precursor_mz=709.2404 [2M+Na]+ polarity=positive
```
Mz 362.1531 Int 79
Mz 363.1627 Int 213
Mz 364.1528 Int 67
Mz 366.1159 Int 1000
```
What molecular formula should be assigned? C16H22FNO4S. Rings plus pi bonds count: 6. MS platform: Bruker timsTOF Pro 2. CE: 60 eV. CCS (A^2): 275.8.
